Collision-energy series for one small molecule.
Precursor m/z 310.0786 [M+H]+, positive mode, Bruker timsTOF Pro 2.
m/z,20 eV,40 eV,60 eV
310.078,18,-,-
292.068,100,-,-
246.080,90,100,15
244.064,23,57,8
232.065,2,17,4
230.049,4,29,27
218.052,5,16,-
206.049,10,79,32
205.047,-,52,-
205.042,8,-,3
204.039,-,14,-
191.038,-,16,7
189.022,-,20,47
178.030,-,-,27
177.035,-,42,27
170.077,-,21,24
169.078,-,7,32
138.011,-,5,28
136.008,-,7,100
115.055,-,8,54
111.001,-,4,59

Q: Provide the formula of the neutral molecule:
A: C14H16ClN3OS
Q: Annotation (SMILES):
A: CC(CS(C)=O)Nc1ccc(-c2ccccc2Cl)nn1
